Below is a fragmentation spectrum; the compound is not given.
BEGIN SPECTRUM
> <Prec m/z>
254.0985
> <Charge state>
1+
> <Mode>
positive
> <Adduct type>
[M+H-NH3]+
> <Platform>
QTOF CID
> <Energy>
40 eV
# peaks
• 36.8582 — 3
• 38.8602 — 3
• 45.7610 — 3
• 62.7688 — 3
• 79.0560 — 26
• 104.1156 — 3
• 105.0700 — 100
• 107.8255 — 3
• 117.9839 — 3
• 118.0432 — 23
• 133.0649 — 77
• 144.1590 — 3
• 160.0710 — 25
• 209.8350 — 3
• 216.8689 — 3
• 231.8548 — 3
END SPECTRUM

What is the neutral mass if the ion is [M+H-NH3]+? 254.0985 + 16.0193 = 270.1178 Da.
Elemental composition C13H16F2N2O2 (-0.8 ppm, RDBE 6), picked from 23 formulas within 10 ppm.
How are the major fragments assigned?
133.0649 C9H9O+, loss of C4H5F2NO
105.0700 C8H9+, loss of C5H5F2NO2
Portions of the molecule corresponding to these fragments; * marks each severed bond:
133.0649 *C1CCOc2ccccc21
Assigned: N-(3-amino-2,2-difluoropropyl)-3,4-dihydro-2H-1-benzopyran-4-carboxamide / C13H16F2N2O2 / NCC(F)(F)CNC(=O)C1CCOc2ccccc21
Note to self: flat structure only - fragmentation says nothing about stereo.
